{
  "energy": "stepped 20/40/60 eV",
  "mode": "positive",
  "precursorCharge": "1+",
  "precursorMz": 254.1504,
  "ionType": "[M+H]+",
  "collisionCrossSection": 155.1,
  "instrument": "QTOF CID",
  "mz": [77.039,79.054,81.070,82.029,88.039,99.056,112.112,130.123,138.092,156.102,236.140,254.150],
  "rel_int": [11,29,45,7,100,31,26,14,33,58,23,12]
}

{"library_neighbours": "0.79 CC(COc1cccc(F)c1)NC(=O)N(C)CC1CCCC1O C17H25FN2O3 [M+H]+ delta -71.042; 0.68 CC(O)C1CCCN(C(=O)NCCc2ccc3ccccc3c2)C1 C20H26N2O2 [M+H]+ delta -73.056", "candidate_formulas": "C12H19N3O3 (+1.9 ppm), C9H20FN3O4 (-2.6 ppm), C7H20ClN7O (+5.3 ppm), C12H19F4N (-8.8 ppm); 9 CHNOPSFCl formulas within 10 ppm", "formula": "C12H19N3O3", "smiles": "CN(CC1CCCC1O)C(=O)NCc1ccon1"}
